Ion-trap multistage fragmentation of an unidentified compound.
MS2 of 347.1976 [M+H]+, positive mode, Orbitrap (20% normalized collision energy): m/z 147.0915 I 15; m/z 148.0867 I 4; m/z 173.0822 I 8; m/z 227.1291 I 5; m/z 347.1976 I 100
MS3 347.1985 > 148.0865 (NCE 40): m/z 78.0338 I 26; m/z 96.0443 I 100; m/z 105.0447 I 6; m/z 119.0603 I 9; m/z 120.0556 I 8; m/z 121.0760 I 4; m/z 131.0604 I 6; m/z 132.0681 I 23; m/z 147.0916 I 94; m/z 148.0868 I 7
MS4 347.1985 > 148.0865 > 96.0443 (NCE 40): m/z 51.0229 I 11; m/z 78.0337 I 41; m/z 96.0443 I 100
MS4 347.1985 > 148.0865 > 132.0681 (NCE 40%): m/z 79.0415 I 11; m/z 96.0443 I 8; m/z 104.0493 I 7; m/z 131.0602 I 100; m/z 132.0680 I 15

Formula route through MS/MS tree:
C20H23N6+ -(C12H13N3)-> C8H10N3+ -(H2N)-> C8H8N2+
Deduce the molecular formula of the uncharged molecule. C20H22N6
Putative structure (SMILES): Cc1cccc(-c2nnc(C)c(N3CCN(c4ccccn4)CC3)n2)c1
Known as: 6-METHYL-3-(3-METHYLPHENYL)-5-[4-(PYRIDIN-2-YL)PIPERAZIN-1-YL]-1,2,4-TRIAZINE
